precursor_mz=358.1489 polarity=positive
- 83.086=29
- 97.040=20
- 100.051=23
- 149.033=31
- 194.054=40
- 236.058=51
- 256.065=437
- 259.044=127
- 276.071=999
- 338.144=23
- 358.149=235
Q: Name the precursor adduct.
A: [M+H]+
Q: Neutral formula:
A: C15H18F3N5O2
Q: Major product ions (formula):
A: 276.071 C9H9F3N5O2+, 259.044 C9H6F3N4O2+, 256.065 C9H8F2N5O2+, 236.058 C9H7FN5O2+, 149.033 C5H4F3N2+
Q: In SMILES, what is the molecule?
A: O=C(Cc1noc(Cn2ccc(C(F)(F)F)n2)n1)NC1CCCCC1
Q: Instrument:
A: Bruker timsTOF Pro 2
Q: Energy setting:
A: 20 eV
Q: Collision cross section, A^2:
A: 182.5
